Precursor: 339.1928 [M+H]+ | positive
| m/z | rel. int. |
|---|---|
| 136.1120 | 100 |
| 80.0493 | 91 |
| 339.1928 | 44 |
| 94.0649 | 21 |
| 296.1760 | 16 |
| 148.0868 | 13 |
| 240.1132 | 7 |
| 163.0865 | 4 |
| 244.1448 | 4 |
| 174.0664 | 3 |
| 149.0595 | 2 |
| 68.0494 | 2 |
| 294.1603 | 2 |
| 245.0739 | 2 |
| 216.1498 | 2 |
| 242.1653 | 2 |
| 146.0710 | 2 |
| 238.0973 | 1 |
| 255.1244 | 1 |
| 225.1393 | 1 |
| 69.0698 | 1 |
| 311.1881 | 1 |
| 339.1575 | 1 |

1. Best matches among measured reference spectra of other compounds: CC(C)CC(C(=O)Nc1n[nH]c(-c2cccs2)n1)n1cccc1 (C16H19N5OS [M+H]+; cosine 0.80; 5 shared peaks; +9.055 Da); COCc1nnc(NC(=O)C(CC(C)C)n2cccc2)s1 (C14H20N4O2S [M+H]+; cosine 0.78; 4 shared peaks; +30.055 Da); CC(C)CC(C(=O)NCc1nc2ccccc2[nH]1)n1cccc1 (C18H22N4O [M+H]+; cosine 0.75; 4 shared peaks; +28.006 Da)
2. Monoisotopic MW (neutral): 338.1855
3. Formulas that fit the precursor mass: C18H22N6O (0.0 ppm), C20H25F3O (-0.7 ppm), C15H31O6P (-0.9 ppm), C15H31FN2OS2 (-2.0 ppm), C17H26F4O2 (-4.0 ppm); 20 CHNOPSFCl formulas within 5 ppm
4. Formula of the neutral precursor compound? C18H22N6O
5. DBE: 11
6. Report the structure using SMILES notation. Cc1nnnn1-c1cccc(NC(=O)C(CC(C)C)n2cccc2)c1
7. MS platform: Orbitrap ID-X
8. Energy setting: 20% (normalized)
